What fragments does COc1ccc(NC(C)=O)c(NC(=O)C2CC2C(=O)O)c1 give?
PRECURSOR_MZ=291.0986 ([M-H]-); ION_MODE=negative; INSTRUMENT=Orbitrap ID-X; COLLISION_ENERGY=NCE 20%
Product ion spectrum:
59.0135 19 C2H3O2-
179.0825 27 C9H11N2O2-
205.0981 76 C11H13N2O2-
231.0776 10 C12H11N2O3-
247.1089 29 C13H15N2O3-
249.0882 40 C12H13N2O4-
273.0881 30 C14H13N2O4-
291.0963 100
